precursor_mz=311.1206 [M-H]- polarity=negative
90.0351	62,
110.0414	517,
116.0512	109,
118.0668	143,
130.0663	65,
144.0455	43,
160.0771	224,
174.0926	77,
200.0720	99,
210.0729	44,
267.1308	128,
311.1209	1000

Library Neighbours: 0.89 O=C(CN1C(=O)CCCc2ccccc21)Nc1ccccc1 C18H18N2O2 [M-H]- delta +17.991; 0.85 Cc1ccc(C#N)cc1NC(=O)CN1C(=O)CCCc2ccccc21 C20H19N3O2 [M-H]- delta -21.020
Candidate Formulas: C13H20F4N2S (-1.5 ppm), C18H17FN2O2 (+1.5 ppm), C18H20N2OS (-5.6 ppm); 39 CHNOPSFCl formulas within 10 ppm
Formula: C18H17FN2O2
Smiles: O=C(CN1C(=O)CCCc2ccccc21)Nc1cccc(F)c1
Instrument: Bruker timsTOF Pro 2
Collision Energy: 20/40/60 eV combined
Ccs: 175.0
